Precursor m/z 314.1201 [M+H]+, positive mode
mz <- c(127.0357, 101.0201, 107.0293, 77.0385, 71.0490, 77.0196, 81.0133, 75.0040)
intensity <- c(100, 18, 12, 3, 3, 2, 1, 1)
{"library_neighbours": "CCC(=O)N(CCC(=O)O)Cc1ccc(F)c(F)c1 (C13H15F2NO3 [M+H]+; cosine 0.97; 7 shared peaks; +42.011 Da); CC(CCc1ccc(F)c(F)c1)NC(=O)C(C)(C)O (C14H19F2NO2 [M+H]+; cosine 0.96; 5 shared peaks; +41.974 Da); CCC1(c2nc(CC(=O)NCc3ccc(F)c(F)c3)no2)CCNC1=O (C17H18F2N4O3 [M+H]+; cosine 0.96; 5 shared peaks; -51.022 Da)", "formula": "C15H17F2NO4", "fragments": "127.0357 C7H5F2+; 107.0293 C7H4F+; 77.0385 C6H5+", "rdbe": "7", "smiles": "C1COC(C(=O)N(CCC(=O)O)Cc2ccc(F)c(F)c2)C1", "instrument": "Bruker timsTOF Pro 2", "collision_energy": "60 eV", "ccs": "167.6"}
